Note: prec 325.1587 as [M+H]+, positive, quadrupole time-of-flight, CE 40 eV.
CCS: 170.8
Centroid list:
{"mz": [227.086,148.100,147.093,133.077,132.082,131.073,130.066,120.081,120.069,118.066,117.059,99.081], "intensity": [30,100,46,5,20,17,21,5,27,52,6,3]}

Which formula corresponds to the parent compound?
C16H24N2O3S
Candidate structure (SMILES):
CCC(C)CC(=O)N1CCN(S(C)(=O)=O)c2ccccc2C1
Record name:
1-(1-methanesulfonyl-2,3,4,5-tetrahydro-1H-1,4-benzodiazepin-4-yl)-3-methylpentan-1-one
